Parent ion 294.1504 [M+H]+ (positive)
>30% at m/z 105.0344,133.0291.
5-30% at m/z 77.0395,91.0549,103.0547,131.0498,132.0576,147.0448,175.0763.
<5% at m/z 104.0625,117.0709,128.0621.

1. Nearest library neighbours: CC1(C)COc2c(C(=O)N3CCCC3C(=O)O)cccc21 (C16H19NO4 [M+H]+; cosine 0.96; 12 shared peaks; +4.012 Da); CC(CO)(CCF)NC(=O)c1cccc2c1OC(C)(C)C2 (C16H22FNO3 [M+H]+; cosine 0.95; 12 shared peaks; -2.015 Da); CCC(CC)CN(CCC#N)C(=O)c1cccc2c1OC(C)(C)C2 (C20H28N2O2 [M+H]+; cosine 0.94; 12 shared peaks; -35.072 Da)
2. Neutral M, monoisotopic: 293.1427
3. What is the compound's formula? C16H20FNO3
4. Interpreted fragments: 131.0498 C6H8FO2+, 91.0549 C4H8FO+, 77.0395 C3H6FO+
5. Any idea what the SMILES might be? C1(F)(CO)CCN(C(=O)c2cccc3c2OCC3(C)C)C1
6. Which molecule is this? [1-(3,3-dimethyl-2,3-dihydro-1-benzofuran-7-carbonyl)-3-fluoropyrrolidin-3-yl]methanol
7. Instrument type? Bruker timsTOF Pro 2
8. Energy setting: 60 eV
9. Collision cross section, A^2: 168.4
